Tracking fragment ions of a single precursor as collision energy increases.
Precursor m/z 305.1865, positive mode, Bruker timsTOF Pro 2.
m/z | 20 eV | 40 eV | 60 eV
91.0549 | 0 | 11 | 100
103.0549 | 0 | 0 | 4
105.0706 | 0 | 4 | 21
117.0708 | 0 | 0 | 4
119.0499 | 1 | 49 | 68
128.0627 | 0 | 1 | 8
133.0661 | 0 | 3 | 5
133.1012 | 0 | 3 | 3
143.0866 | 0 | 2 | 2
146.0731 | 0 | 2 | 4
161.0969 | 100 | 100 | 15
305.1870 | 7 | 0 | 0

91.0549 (C7H7+) becomes the base peak at high energy, while 161.0969 (C11H13O+) holds that role at low energy.
Question: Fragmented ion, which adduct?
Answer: [M+H]+
Question: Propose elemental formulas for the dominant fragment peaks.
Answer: 161.0969 C11H13O+, 119.0499 C8H7O+, 105.0706 C8H9+, 91.0549 C7H7+
Question: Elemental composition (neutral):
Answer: C17H24N2O3
Question: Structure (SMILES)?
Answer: C1COC(C)C(C(N)=O)N1Cc1cccc2c1OC(C)(C)C2
